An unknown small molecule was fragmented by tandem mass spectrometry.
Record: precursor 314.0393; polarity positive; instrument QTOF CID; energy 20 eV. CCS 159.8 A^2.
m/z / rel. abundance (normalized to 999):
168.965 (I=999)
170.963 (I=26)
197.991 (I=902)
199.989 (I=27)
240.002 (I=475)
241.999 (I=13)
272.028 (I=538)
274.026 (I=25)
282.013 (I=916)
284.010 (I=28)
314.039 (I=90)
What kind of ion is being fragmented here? [M+H]+
Molecular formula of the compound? C13H16BrNO3
Translate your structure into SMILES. COC(=O)CCN(Cc1cccc(Br)c1)C(C)=O
